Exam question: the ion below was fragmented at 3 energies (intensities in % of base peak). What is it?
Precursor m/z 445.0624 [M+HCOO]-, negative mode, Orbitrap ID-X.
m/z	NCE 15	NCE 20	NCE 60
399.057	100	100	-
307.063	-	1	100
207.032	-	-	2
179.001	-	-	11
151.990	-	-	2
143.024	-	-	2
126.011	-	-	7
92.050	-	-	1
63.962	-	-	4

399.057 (C20H16ClN2O3S-) is most intense at low collision energy but is overtaken by 307.063 (C18H12ClN2O-) at high collision energy.
FORMULA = C20H17ClN2O3S
SMILES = O=C(Nc1ccc(Cl)c(N2CCCS2(=O)=O)c1)c1cccc2ccccc12
